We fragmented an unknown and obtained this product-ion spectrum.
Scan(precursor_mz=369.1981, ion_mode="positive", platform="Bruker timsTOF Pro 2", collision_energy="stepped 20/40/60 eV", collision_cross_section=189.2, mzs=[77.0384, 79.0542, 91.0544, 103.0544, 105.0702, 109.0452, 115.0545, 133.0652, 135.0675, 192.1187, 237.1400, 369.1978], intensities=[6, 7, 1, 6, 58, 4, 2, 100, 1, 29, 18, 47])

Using [M+H]+, the arithmetic 369.1981 - 1.0073 gives 368.1908 Da for M.
We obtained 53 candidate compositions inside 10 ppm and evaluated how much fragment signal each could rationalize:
C15H25FN8S +0.4 ppm, 100%
C19H26F2N2O3 -0.9 ppm, 100%
C22H25FN2O2 +2.2 ppm, 100%
C15H22F2N8O +6.4 ppm, 100%
Candidates C22H25FN2O2 and C15H25FN8S share identical fragment coverage; final call C22H25FN2O2 (+2.2 ppm, RDBE 11).
Which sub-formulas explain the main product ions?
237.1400 C13H18FN2O+, loss of C9H8O
192.1187 C12H15FN+, loss of C10H11NO2
133.0652 C9H9O+, loss of C13H17FN2O
105.0702 C8H9+, loss of C14H17FN2O2
79.0542 C6H7+, loss of C16H19FN2O2
Substructure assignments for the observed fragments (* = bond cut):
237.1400 *NC(=O)CN1CCCC1Cc1cccc(F)c1
192.1187 *CN1CCCC1Cc1cccc(F)c1
133.0652 *C1CCOc2ccccc21
Assigned: N-(3,4-dihydro-2H-1-benzopyran-4-yl)-2-{2-[(3-fluorophenyl)methyl]pyrrolidin-1-yl}acetamide / C22H25FN2O2 / O=C(CN1CCCC1Cc1cccc(F)c1)NC1CCOc2ccccc21
